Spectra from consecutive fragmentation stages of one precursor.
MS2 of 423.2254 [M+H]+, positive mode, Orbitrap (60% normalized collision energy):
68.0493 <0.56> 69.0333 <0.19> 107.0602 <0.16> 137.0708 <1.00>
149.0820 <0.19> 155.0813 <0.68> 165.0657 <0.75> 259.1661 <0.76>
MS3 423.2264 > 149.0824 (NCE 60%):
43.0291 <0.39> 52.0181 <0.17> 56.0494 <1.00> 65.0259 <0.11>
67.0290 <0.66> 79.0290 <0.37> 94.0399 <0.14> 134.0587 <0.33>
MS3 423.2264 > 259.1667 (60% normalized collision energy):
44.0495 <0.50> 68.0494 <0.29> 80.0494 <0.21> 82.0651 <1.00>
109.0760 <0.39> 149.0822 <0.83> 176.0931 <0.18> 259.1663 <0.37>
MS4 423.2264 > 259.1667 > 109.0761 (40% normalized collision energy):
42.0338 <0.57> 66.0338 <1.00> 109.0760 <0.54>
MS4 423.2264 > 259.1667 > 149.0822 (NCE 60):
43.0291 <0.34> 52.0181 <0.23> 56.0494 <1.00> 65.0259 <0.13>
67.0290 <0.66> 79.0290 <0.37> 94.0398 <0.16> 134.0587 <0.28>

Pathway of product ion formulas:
C21H27N8O2+ -(C14H18N4O2)-> C7H9N4+
C21H27N8O2+ -(C8H8N2O2)-> C13H19N6+ -(C7H10N4)-> C6H9N2+
C21H27N8O2+ -(C8H8N2O2)-> C13H19N6+ -(C6H10N2)-> C7H9N4+
{"formula": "C21H26N8O2", "smiles": "CCc1nnc2ccc(N3CC4CN(C(=O)Cn5cnc(C)c(C)c5=O)CC4C3)nn12"}
